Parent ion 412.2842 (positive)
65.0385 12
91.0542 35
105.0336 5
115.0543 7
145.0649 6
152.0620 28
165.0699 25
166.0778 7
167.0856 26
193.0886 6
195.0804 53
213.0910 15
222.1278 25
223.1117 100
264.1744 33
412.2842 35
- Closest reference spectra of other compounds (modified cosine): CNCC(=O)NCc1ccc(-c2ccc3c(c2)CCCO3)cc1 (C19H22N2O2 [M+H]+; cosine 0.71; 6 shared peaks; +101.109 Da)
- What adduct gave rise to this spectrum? [M+H]+
- Monoisotopic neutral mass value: 411.2773
- Formula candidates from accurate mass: C26H37NO3 (-1.0 ppm), C18H39ClFN5O2 (-1.7 ppm), C19H42NO6P (+4.7 ppm), C24H36F3NO (+4.9 ppm); 19 CHNOPSFCl formulas within 5 ppm
- Formula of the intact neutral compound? C26H37NO3
- Product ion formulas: 223.1117 C16H15O+; 195.0804 C14H11O+; 91.0542 C7H7+
- Which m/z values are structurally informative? 91.0542 = benzyl/tropylium
- So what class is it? Benzenoids > Benzene and substituted derivatives > Diphenylmethanes
- Please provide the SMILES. CC(C)C(=O)Oc1ccc(CO)cc1C(CCN(C(C)C)C(C)C)c1ccccc1
- Compound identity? Fesoterodine
- Which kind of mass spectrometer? Orbitrap ID-X, MSn scans merged into one pseudo-MS2
- Energy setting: NCE 20/40/45/60 merged
